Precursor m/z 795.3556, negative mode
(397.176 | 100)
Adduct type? [2M-H]-
Which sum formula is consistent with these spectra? C20H25F3N2O3
Instrument: Bruker timsTOF Pro 2
Collision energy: stepped 20/40/60 eV
Collision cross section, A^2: 268.9
